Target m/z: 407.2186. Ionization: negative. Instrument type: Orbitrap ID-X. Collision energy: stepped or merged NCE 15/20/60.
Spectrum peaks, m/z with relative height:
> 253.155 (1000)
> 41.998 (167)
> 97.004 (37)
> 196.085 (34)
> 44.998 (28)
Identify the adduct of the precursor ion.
[M+HCOO]-
Formula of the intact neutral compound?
C20H30N2O4
What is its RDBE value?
7
Compound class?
Organic acids and derivatives > Carboxylic acids and derivatives > Amino acids, peptides, and analogues
Name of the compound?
Z-Ile-Leu-aldehyde
Tentative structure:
CCC(C)C(NC(=O)OCc1ccccc1)C(=O)NC(C=O)CC(C)C
